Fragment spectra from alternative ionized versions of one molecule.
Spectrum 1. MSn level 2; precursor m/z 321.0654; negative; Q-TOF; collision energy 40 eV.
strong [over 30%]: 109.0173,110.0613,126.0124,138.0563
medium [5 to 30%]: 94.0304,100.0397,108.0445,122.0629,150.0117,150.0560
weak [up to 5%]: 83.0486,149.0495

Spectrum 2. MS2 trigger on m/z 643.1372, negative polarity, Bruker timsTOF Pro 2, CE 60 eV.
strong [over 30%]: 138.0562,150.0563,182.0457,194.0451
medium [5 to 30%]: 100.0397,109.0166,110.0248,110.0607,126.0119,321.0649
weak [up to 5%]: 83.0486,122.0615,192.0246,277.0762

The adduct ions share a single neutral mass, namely 322.0727 from 321.0654 as [M-H]-; 322.0722 from 643.1372 as [2M-H]-.
1. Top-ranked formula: C15H15ClN2O4
2. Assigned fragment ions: from the [M-H]- precursor, 138.0563 C7H8NO2-, 126.0124 C6H5ClN-, 110.0613 C6H8NO-, 100.0397 C4H6NO2-, 94.0304 C5H4NO-
3. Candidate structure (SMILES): O=C(NC1(C(=O)O)CC1)C1CC(=O)N(c2ccc(Cl)cc2)C1
4. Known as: 1-[1-(4-chlorophenyl)-5-oxopyrrolidine-3-amido]cyclopropane-1-carboxylic acid
